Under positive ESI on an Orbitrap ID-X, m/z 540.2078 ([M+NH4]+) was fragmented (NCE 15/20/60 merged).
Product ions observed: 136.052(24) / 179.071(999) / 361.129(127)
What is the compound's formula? C25H30O12
MS2 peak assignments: 361.129 C19H21O7+, 179.071 C10H11O3+
What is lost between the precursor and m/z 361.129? C6H13NO5
Ontology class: Phenylpropanoids and polyketides / Tannins
Candidate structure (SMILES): COC(=O)c1c(C)cc(OC(=O)c2c(C)cc(OC)cc2OC)cc1OC1OC(CO)C(O)C(O)C1O
